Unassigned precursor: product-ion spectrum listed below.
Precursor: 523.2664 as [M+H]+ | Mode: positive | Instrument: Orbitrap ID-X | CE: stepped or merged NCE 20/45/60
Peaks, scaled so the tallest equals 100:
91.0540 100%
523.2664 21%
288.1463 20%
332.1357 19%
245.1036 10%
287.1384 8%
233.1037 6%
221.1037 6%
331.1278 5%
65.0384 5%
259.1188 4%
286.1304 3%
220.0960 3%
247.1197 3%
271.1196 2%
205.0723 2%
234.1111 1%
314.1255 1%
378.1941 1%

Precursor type [M+H]+; M(neutral) = 523.2664 - 1.0073 = 522.2591 Da.
Only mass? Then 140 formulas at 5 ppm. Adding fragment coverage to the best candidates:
C27H34N6O5 +0.1 ppm, 100%
C18H36FN10O5P -0.1 ppm, 98%
C26H40FN4O2PS -0.5 ppm, 100%
C25H36F2N6O2S +0.5 ppm, 99%
Candidate C27H34N6O5 preferred (+0.1 ppm, RDBE 14); candidates such as C26H40FN4O2PS achieve the same coverage only with more heteroatom kinds.
Reading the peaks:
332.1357 C15H18N5O4+, loss of C12H17NO
288.1463 C14H18N5O2+, loss of C13H17NO3
287.1384 C16H19N2O3+, loss of C11H16N4O2
286.1304 C14H16N5O2+, loss of C13H19NO3
259.1188 C13H15N4O2+, loss of C14H20N2O3
245.1036 C12H13N4O2+, loss of C15H22N2O3
233.1037 C11H13N4O2+, loss of C16H22N2O3
221.1037 C10H13N4O2+, loss of C17H22N2O3
91.0540 C7H7+, loss of C20H28N6O5; benzyl/tropylium
The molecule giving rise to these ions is c1(OC)cc2nc(N3CCN(C(=O)OCc4ccccc4)C(C(=O)NC(C)(C)C)C3)nc(N)c2cc1OC (C27H34N6O5).
